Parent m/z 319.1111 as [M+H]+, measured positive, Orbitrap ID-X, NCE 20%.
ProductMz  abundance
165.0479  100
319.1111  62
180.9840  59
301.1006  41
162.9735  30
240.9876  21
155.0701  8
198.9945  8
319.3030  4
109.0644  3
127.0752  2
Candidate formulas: C16H18N2O3S (0.0 ppm), C14H20F2N2S2 (+0.7 ppm), C9H24ClN4O2PS (-2.5 ppm); 33 CHNOPSFCl formulas within 5 ppm. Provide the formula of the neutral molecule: C16H18N2O3S. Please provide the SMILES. Cc1cccc2sc(NC(=O)C3CCCCC3C(=O)O)nc12.
